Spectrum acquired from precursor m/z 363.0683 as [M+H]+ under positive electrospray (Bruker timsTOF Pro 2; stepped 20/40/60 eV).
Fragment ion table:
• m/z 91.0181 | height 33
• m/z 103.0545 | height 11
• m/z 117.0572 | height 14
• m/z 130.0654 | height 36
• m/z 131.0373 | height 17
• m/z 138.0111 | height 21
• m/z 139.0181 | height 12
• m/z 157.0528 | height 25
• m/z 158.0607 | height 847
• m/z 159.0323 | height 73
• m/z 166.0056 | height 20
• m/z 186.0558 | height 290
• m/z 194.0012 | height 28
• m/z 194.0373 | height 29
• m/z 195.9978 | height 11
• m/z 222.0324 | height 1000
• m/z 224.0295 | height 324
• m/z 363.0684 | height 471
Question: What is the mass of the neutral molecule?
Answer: 362.0604
Question: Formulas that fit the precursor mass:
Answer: C16H15ClN4O2S (+1.7 ppm), C12H13F6N2O2P (-2.4 ppm), C12H13F3N6S2 (+4.1 ppm), C22H10N4S (-4.4 ppm), C11H15FN6O3S2 (-5.8 ppm); 152 CHNOPSFCl formulas within 10 ppm
Question: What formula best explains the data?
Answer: C16H15ClN4O2S
Question: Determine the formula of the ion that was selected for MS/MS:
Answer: C16H16ClN4O2S+
Question: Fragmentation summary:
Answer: 222.0324 C11H9ClNO2+; 186.0558 C11H8NO2+; 158.0607 C10H8NO+; 130.0654 C9H8N+
Question: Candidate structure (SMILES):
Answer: C1CC1c1nnc(NC(=O)c2ccc(Cl)c(N3CCCC3=O)c2)s1
